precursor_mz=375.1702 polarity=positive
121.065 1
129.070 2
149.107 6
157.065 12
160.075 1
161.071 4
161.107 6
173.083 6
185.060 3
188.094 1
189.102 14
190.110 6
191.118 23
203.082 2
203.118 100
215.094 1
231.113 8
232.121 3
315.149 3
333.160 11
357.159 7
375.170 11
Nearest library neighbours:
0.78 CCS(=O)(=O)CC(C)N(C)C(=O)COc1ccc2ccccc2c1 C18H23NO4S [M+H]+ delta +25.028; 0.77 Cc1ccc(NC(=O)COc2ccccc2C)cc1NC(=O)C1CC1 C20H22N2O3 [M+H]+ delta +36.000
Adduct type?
[M+H]+
Neutral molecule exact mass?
374.1630
Candidate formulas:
C23H22N2O3 (-0.3 ppm), C15H32ClO6P (+1.1 ppm), C13H31N2O6PS (-3.0 ppm), C21H27O4P (-4.7 ppm); 44 CHNOPSFCl formulas within 5 ppm
Formula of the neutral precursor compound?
C23H22N2O3
Best-matching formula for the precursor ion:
C23H23N2O3+
Structure, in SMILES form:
CC(=O)N1CCCc2ccc(NC(=O)COc3ccc4ccccc4c3)cc21
MS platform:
Orbitrap ID-X
Which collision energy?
30% (normalized)
